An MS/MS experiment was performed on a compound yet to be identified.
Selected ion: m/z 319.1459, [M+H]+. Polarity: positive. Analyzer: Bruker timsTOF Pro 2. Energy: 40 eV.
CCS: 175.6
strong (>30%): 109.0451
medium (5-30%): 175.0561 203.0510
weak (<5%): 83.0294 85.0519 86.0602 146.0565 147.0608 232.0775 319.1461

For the [M+H]+ case the neutral comes to 319.1459 - 1.0073 = 318.1386 Da.
Of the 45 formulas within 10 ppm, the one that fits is C17H19FN2O3 (+2.1 ppm, RDBE 9).
Subformula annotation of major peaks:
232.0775 C13H11FNO2+, loss of morpholine (C4H9NO)
203.0510 C12H8FO2+, loss of C5H12N2O
109.0451 C7H6F+, loss of C10H14N2O3; fluorobenzyl
Fragments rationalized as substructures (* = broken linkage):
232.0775 *Cc1ccoc1C(=O)NCc1ccc(F)cc1
109.0451 *Cc1ccc(F)cc1
The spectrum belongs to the C17H19FN2O3 compound O=C(NCc1ccc(F)cc1)c1occc1CN1CCOCC1.
